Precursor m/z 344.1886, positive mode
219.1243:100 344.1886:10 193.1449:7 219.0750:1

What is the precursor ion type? [M+H]+. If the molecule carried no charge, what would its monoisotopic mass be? 343.1808. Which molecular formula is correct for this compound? C18H22FN5O. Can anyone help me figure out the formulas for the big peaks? 219.1243 C11H15N4O+, 193.1449 C10H17N4+. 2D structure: Cc1ccc(N2CCCC(NC(=O)NCc3cccc(F)c3)C2)nn1. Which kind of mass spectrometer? Orbitrap ID-X. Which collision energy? NCE 15.
